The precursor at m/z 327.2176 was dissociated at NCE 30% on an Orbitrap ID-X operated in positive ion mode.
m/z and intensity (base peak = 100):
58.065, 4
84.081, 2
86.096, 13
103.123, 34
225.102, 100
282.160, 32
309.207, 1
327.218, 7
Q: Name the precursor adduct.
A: [M+H]+
Q: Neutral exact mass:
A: 326.2107
Q: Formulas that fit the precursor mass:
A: C9H24F2N10O (+0.2 ppm), C19H26N4O (-1.0 ppm), C11H28ClFN8 (-1.9 ppm), C12H23FN10 (+3.7 ppm), C16H27FN4O2 (-4.5 ppm); 11 CHNOPSFCl formulas within 5 ppm
Q: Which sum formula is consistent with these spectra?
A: C19H26N4O
Q: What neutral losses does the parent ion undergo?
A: C2H7N (dimethylamine or ethylamine) to 282.160
Q: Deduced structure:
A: CN(C)CCCNC(=O)c1ccccc1-c1n[nH]c2c1CCCC2
Q: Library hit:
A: N-(3-(dimethylamino)propyl)-2-(4,5,6,7-tetrahydro-2H-indazol-3-yl)benzamide
